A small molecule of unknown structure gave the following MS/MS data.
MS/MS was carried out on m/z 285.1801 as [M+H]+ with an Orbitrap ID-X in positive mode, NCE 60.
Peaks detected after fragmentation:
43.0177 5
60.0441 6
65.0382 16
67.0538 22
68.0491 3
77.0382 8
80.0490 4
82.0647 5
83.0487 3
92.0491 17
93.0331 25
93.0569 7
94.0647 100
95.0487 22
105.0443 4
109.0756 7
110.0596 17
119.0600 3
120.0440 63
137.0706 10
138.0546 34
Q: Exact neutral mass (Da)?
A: 284.1736
Q: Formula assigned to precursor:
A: C14H25N2O4+
Q: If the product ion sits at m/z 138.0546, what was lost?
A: C7H17NO2
Q: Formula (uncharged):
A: C14H24N2O4
Q: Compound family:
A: Amino acids, peptides, and analogues
Q: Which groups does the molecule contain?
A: carboxylic acid; amide; primary amine
Q: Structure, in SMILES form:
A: CCC(CC)OC1C=C(C(=O)O)CC(N)C1NC(C)=O
Q: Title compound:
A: Oseltamivir acid
